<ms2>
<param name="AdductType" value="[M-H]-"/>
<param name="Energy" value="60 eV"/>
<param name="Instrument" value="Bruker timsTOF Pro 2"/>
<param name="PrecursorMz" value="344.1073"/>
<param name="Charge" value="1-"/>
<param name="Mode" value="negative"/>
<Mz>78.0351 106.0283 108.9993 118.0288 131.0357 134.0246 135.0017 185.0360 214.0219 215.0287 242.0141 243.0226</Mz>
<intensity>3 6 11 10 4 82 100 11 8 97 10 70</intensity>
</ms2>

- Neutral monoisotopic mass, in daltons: 345.1147
- Which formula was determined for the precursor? C17H18N3O3S-
- Fragment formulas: 243.0226 C12H7N2O2S-, 242.0141 C12H6N2O2S-, 215.0287 C11H7N2OS-, 135.0017 C6H3N2S-, 134.0246 C7H4NO2-, 118.0288 C7H4NO-, 108.9993 C5H3NS-, 106.0283 C6H4NO-
- Which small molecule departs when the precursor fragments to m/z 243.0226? C5H11NO
- Which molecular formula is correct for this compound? C17H19N3O3S
- Can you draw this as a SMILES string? CNC(=O)COc1ccc(NC(=O)c2ccc(SCC)nc2)cc1
